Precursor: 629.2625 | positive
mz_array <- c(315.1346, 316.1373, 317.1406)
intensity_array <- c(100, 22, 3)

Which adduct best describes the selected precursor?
[2M+H]+
Give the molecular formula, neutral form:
C17H18N2O4
Give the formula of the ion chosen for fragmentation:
C34H37N4O8+
Formula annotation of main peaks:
315.1346 C17H19N2O4+
Instrument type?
Bruker timsTOF Pro 2
CE:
20 eV
Collision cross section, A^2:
243.5
